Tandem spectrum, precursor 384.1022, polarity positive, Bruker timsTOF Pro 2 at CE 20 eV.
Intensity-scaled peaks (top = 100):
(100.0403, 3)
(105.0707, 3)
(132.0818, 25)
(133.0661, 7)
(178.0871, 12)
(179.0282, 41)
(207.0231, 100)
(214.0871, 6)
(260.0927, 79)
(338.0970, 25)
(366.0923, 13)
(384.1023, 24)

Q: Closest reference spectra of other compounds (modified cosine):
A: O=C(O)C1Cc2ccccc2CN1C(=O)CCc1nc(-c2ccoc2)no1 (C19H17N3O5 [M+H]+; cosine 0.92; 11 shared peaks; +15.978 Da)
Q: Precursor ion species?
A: [M+H]+
Q: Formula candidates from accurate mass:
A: C22H16F3NS (-1.6 ppm), C19H17N3O4S (+2.5 ppm), C12H20ClFN5O4P (+6.2 ppm), C24H17NO2S (-8.0 ppm); 146 CHNOPSFCl formulas within 10 ppm
Q: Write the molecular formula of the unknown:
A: C19H17N3O4S
Q: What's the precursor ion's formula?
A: C19H18N3O4S+
Q: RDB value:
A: 13
Q: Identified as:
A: 2-{3-[3-(thiophen-3-yl)-1,2,4-oxadiazol-5-yl]propanoyl}-1,2,3,4-tetrahydroisoquinoline-3-carboxylic acid
Q: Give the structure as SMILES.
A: C1c2ccccc2CN(C(=O)CCc2nc(-c3ccsc3)no2)C1C(=O)O
